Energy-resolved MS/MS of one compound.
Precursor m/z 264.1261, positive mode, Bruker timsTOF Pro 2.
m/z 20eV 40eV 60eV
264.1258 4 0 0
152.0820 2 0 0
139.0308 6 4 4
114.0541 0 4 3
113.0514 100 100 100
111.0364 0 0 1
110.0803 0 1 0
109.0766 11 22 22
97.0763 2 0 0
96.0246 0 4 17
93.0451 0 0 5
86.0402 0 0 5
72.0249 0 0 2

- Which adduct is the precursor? [M+H]+
- Major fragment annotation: 113.0514 C5H6FN2+; 96.0246 C5H3FN+
- Suggest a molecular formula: C12H14FN5O
- Predicted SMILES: Cc1c(CNC(=O)Nc2ccncc2F)cnn1C
